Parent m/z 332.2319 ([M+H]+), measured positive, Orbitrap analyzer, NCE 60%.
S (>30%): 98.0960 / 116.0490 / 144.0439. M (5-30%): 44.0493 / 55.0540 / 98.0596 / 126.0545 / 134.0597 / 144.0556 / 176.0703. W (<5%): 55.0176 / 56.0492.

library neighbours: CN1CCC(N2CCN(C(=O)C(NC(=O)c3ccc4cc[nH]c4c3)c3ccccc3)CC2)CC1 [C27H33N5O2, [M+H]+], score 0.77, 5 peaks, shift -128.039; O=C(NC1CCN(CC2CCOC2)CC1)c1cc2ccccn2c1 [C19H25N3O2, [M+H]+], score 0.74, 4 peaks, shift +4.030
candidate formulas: C14H29F4N3O (-0.2 ppm), C9H27F2N9O2 (-2.9 ppm), C17H28F3N3 (+3.3 ppm), C19H29N3O2 (-4.1 ppm); 7 CHNOPSFCl formulas within 5 ppm
formula: C19H29N3O2
fragments: 144.0439 C9H6NO+, 116.0490 C8H6N+, 98.0960 C6H12N+
rdbe: 7
smiles: CC(C)c1ccc(NC(=O)CCC(=O)NCCN2CCCC2)cc1
name: N~1~-(4-isopropylphenyl)-N~4~-[2-(1-pyrrolidinyl)ethyl]succinamide
